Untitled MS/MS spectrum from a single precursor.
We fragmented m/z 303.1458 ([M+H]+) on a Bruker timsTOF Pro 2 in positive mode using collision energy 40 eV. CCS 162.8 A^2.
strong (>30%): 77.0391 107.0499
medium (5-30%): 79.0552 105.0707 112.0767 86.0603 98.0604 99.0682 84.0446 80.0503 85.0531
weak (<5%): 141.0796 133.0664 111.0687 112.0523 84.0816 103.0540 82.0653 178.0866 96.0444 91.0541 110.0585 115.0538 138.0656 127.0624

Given [M+H]+, one obtains M = 303.1458 - 1.0073 = 302.1385 Da.
Candidates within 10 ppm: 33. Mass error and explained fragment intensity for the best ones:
C12H19FN4O4 -1.7 ppm, 99%
C15H18N4O3 +2.1 ppm, 100%
C13H23N2O4P -3.4 ppm, 99%
C9H19N8O2P +5.5 ppm, 100%
Parsimony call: C15H18N4O3 (+2.1 ppm, RDBE 9) beats C9H19N8O2P, which covers the fragments equally but needs more heteroatom kinds.
Diagnostic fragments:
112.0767 C6H10NO+, loss of C9H9N3O2
107.0499 C7H7O+, loss of C8H12N4O2
98.0604 C5H8NO+, loss of C10H11N3O2
86.0603 C4H8NO+, loss of C11H11N3O2
84.0446 C4H6NO+, loss of C11H13N3O2
79.0552 C6H7+, loss of C9H12N4O3
77.0391 C6H5+, loss of C9H14N4O3; phenyl
Fragment-to-structure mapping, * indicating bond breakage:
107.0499 *COc1ccccc1
98.0604 *CC1CN(*)CCO1
86.0603 *C1CN(*)CCO1
84.0446 *C1CN(*)CCO1
Everything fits O=C(COc1ccccc1)N1CCOC(Cn2ccnn2)C1, a C15H18N4O3 molecule.
Stereoisomers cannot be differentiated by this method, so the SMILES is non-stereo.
